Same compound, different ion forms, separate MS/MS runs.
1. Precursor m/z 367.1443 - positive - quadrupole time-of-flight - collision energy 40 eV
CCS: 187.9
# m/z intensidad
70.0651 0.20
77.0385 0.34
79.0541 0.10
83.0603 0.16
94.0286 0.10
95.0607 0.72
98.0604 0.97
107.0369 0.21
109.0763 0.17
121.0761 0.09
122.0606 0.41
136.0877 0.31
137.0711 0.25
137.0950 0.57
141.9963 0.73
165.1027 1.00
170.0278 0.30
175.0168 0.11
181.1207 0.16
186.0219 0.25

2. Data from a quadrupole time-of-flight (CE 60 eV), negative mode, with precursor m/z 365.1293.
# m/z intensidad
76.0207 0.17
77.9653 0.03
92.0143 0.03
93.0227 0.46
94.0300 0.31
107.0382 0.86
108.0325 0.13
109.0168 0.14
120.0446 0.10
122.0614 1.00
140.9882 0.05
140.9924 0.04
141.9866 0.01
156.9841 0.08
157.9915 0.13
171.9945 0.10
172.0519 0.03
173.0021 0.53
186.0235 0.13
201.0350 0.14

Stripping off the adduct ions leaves 366.1370 from 367.1443 as [M+H]+; 366.1366 from 365.1293 as [M-H]-.
1. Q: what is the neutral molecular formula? C16H22N4O4S
2. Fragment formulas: from the [M-H]- precursor, 173.0021 C5H5N2O3S-; 122.0614 C7H8NO-; 108.0325 C5H4N2O-; 94.0300 C5H4NO-; 76.0207 C5H2N-
3. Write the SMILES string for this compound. CCOc1ccc(S(=O)(=O)NC2CCCOC2c2cnn(C)c2)cn1
